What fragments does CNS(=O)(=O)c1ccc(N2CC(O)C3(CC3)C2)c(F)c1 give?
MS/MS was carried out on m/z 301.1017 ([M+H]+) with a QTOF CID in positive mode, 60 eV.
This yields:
76.032[87] | 77.039[103] | 90.035[61] | 93.014[208] = C6H2F+ | 94.023[124] = C6H3F+ | 95.030[66] = C6H4F+ | 121.033[305] | 122.041[215] = C7H5FN+ | 123.049[1000] | 140.051[67] | 148.056[63] = C9H7FN+ | 161.065[135] | 173.063[68] | 188.087[69] = C12H11FN+ | 189.095[84] | 217.044[90] = C8H10FN2O2S+
Collision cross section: 170.7
